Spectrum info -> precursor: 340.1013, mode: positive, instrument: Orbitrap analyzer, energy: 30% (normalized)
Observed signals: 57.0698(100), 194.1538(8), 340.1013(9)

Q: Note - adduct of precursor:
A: [M+H]+
Q: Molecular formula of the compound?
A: C15H22BrN3O
Q: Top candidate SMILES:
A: CC(C)(C)C(=O)N1C2CCC1CC(n1cc(Br)cn1)C2
